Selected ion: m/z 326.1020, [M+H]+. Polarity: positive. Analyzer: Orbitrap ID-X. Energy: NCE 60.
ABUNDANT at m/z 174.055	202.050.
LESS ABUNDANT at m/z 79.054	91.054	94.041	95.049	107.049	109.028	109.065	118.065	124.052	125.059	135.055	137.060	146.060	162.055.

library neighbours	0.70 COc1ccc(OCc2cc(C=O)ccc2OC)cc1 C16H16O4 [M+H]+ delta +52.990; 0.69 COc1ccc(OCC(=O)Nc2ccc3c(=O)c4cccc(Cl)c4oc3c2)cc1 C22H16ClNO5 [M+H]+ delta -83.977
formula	C18H15NO5
fragments	202.050 C11H8NO3+; 174.055 C10H8NO2+; 162.055 C9H8NO2+; 146.060 C9H8NO+; 124.052 C7H8O2+; 109.065 C7H9O+; 109.028 C6H5O2+; 95.049 C6H7O+
rdbe	12
smiles	c1cc(OC)ccc1OCC(=O)Nc1cc(=O)oc2ccccc12
